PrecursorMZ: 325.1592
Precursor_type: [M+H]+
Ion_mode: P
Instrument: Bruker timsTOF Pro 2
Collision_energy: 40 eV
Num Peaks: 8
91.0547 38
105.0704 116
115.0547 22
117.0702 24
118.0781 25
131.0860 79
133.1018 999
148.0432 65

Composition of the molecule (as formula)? C16H24N2O3S. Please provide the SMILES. Cc1ccc(C(C)NC(=O)CN2CCS(=O)(=O)CC2)cc1C.
